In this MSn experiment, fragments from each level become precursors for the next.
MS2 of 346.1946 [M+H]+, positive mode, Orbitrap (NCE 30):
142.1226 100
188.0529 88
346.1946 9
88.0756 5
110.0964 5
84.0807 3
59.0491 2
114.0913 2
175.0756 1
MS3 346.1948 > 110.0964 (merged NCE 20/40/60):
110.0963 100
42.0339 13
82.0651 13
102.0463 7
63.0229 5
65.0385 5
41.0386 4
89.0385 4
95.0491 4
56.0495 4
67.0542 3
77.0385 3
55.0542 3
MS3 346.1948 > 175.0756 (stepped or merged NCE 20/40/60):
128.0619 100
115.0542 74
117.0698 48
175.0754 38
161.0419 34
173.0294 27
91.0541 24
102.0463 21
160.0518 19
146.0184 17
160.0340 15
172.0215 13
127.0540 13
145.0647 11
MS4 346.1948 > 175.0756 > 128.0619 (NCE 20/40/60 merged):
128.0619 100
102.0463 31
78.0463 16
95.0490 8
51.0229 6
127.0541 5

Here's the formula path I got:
C19H28N3OS+ -(C12H16N2OS)-> C7H12N+
formula: C19H27N3OS
smiles: C1CC(NCc2ccc(-c3scnc3C)cc2)CCN1CCOC
